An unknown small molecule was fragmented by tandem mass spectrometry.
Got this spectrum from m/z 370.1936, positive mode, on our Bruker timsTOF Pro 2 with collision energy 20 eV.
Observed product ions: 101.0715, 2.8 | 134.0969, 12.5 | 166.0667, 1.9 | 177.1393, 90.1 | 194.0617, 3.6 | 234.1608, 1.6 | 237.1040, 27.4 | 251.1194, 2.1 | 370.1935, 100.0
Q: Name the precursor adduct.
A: [M+H]+
Q: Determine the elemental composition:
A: C21H24FN3O2
Q: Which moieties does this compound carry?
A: amide, tertiary amine, benzene ring, piperazine, aryl fluoride
Q: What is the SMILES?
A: CN1CCN(C(=O)CNC(=O)Cc2cccc(F)c2)C(c2ccccc2)C1
